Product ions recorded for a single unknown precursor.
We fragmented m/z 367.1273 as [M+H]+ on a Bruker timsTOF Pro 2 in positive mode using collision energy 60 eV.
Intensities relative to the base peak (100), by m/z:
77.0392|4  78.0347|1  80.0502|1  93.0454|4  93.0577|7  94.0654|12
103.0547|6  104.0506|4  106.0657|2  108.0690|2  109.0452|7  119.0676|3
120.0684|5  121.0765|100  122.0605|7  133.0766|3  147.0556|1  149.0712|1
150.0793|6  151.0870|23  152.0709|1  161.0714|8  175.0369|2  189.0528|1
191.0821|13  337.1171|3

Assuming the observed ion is [M+H]+, M is 367.1273 - 1.0073 = 366.1200 Da.
Mass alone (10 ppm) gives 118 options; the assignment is C18H17F3N2O3, error +2.4 ppm, RDBE 10.
Identify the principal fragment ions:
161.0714 C9H9N2O+, loss of C9H9F3O2
151.0870 C8H11N2O+, loss of C10H7F3O2
150.0793 C8H10N2O+, loss of C10H8F3O2
122.0605 C7H8NO+, loss of C11H10F3NO2
121.0765 C7H9N2+, loss of C11H9F3O3
120.0684 C7H8N2+, loss of C11H10F3O3
103.0547 C8H7+, loss of C10H11F3N2O3
94.0654 C6H8N+, loss of C12H10F3NO3
93.0577 C6H7N+, loss of C12H11F3NO3
Record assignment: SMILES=O=C(CCc1ccccc1OC(F)(F)F)Nc1cnc2c(c1)COCC2; formula=C18H17F3N2O3
